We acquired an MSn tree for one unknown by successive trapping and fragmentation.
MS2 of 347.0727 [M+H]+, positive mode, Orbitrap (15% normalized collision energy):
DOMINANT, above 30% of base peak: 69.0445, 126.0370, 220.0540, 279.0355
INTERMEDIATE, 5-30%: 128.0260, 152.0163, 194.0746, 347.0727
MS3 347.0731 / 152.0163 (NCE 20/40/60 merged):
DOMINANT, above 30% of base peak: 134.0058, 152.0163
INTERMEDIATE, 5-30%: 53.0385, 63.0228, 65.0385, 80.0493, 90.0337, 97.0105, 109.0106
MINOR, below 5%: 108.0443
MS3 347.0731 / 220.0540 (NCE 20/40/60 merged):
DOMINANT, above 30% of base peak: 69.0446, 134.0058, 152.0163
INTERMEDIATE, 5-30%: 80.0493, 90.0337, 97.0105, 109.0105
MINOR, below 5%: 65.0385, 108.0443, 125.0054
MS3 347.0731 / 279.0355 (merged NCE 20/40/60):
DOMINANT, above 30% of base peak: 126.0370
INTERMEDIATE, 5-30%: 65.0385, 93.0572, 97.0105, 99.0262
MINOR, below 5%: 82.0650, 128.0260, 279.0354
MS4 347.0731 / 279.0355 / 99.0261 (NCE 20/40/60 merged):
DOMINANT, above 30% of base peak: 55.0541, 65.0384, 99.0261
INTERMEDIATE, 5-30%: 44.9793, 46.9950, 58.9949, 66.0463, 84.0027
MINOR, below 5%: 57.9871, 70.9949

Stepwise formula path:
C16H16ClN4OS+, minus C9H10ClN3 gives C7H6NOS+
C16H16ClN4OS+, minus C6H6ClN gives C10H10N3OS+
C16H16ClN4OS+, minus C3H4N2 gives C13H12ClN2OS+, minus C8H5ClN2O gives C5H7S+
1. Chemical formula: C16H15ClN4OS
2. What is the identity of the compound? 1-(2-chlorophenyl)-3-[2-(1H-pyrazol-1-yl)-2-(thiophen-3-yl)ethyl]urea
3. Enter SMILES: O=C(NCC(c1ccsc1)n1cccn1)Nc1ccccc1Cl
